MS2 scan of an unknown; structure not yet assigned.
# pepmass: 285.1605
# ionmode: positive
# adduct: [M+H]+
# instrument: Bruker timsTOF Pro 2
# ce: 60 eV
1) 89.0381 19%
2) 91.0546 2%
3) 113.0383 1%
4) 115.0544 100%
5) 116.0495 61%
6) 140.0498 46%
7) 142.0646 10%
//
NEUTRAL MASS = 284.1525
FORMULA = C17H20N2O2
SMILES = CC1COCCN(C(=O)C2(c3ccc(C#N)cc3)CC2)C1
